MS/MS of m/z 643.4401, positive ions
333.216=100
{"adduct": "[2M+Na]+", "formula": "C17H30N2O3", "fragments": "333.216 C17H30N2NaO3+", "instrument": "Bruker timsTOF Pro 2", "collision_energy": "20 eV", "ccs": "273.5"}
